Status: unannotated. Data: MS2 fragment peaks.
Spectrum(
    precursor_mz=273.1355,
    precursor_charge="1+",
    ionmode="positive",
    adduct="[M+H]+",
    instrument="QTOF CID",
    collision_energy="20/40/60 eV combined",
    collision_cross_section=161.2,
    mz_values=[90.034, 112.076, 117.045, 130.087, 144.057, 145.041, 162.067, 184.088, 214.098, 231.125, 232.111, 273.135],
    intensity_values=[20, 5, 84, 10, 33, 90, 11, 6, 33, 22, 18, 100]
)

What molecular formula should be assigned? C14H16N4O2
What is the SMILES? N(C(=O)c1cc2cccn2cn1)C1(C)CN(C(C)=O)C1
